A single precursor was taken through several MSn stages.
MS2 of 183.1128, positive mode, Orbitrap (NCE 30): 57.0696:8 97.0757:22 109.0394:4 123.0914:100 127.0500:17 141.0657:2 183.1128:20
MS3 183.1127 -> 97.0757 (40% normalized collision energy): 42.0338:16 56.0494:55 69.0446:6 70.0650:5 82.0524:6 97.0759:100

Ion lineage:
C9H15N2O2+ -(C4H6O2)-> C5H9N2+
1. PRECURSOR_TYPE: [M+H]+
2. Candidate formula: C9H14N2O2
3. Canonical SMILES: Cc1n[nH]c(C)c1C(C)CC(=O)O
